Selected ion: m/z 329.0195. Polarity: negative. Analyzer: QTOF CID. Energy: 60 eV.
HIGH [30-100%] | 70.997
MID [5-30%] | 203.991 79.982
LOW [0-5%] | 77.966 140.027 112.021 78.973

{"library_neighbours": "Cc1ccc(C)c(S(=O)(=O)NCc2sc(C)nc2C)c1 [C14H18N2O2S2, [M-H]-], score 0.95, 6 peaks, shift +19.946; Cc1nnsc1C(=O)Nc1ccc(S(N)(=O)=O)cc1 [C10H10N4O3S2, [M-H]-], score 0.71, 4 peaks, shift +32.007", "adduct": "[M-H]-", "candidate_formulas": "C13H15ClN2O2S2 (+1.3 ppm), C9H5F3N8OS (+2.6 ppm), C8H7ClF4N6O2 (+3.8 ppm), C19H10N2S2 (-5.3 ppm), C13H9F3N2O3S (-5.5 ppm); 116 CHNOPSFCl formulas within 10 ppm", "formula": "C13H15ClN2O2S2", "fragments": "79.982 H2NO2S-; 77.966 NO2S-", "smiles": "Cc1nc(C)c(CNS(=O)(=O)c2cc(Cl)ccc2C)s1"}
